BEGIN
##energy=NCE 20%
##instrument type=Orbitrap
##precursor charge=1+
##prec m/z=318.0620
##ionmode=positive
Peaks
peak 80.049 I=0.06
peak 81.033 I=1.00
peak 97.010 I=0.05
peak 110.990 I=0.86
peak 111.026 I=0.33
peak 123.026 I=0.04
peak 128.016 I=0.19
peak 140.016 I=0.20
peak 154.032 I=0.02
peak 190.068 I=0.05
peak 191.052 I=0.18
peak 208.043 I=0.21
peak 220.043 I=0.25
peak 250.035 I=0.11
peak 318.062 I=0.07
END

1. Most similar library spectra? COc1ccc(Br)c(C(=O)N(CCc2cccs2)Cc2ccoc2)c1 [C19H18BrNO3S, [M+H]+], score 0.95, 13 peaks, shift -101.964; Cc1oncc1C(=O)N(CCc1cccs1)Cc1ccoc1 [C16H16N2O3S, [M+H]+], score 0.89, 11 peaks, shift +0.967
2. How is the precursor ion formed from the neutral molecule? [M+H]+
3. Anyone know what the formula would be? C16H15NO2S2
4. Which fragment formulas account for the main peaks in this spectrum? 111.026 C6H7S+; 110.990 C5H3OS+; 81.033 C5H5O+
5. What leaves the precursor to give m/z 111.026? C10H9NO2S
6. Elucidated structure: O=C(c1cccs1)N(CCc1cccs1)Cc1ccoc1
